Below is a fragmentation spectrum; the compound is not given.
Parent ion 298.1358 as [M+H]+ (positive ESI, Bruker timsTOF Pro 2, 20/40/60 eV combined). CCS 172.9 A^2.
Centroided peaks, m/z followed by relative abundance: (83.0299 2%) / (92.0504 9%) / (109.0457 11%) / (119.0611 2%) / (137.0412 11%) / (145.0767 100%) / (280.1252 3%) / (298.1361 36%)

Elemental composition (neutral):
C17H16FN3O
SMILES:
c12ccccc1[nH]c(CCNC(=O)c1ccc(C)c(F)c1)n2
